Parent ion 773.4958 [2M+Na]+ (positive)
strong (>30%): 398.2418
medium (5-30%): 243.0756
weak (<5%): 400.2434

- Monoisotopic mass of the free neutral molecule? 375.2522
- What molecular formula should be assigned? C21H33N3O3
- Identify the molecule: N-{[3-(2-methoxyacetamido)phenyl]methyl}-3,3,5,5-tetramethylazepane-1-carboxamide
- Structure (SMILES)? COCC(=O)Nc1cccc(CNC(=O)N2CCC(C)(C)CC(C)(C)C2)c1
- Instrument: Bruker timsTOF Pro 2
- Energy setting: 60 eV
- Collision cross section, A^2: 282.0
